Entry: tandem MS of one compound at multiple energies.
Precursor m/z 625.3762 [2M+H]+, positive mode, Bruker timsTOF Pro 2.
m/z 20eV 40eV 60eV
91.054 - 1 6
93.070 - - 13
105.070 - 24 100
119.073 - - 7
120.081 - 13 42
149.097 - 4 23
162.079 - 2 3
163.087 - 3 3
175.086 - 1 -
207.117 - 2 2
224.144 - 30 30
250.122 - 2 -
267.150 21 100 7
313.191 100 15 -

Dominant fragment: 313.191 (C19H25N2O2+) at low energy, 105.070 (C8H9+) at high energy.
{"fragments": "313.191 C19H25N2O2+; 267.150 C17H19N2O+; 149.097 C10H13O+; 120.081 C8H10N+; 105.070 C8H9+; 93.070 C7H9+", "formula": "C19H24N2O2", "smiles": "CCOCc1ccc(CNC(=O)NCc2ccc(C)cc2)cc1"}
